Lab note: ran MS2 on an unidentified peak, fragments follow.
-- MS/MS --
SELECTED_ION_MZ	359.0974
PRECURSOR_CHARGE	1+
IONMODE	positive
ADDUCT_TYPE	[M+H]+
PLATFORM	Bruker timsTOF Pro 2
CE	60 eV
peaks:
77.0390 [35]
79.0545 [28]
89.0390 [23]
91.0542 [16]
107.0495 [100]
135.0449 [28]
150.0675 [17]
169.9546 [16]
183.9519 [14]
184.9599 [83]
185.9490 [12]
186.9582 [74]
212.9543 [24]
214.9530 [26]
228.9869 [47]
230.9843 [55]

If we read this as [M+H]+, the neutral should be 359.0974 - 1.0073 = 358.0901 Da.
Allowing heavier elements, C15H23BrN2O3 fits at +2.6 ppm (RDBE 5).
So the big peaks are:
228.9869 C9H10BrO2+, loss of C6H14N2O
212.9543 C8H6BrO2+, loss of C7H18N2O
184.9599 C7H6BrO+, loss of C8H18N2O2
150.0675 C9H10O2+, loss of C6H14BrN2O
135.0449 C8H7O2+, loss of C7H17BrN2O
107.0495 C7H7O+, loss of C8H17BrN2O2; hydroxybenzyl
89.0390 C7H5+, loss of C8H19BrN2O3
79.0545 C6H7+, loss of C9H17BrN2O3
77.0390 C6H5+, loss of C9H19BrN2O3; phenyl
Cleavage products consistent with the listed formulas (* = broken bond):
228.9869 *Cc1cc(OC)c(OC)cc1Br
212.9543 *c1cc(OC)c(OC)cc1Br
150.0675 *Cc1cc(OC)c(OC)cc1*
135.0449 *c1cc(OC)c(OC)cc1*
Note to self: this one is COc1cc(Br)c(CNCC2CN(C)CCO2)cc1OC, C15H23BrN2O3.
